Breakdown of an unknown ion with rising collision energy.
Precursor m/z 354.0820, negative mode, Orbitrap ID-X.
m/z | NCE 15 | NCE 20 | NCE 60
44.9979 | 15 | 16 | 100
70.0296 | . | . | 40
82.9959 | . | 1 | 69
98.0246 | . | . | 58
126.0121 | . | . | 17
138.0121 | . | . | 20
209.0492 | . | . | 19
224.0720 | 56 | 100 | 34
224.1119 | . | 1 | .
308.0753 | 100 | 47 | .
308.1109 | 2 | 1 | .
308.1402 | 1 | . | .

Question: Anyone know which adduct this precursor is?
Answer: [M+HCOO]-
Question: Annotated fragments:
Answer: 308.0753 C15H15FNO3S-, 138.0121 C7H3FO2-, 98.0246 C4H4NO2-, 82.9959 C4H3S-, 70.0296 C3H4NO-
Question: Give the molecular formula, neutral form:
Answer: C15H16FNO3S
Question: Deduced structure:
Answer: COc1ccc(C(=O)NCC(C)(O)c2cccs2)cc1F
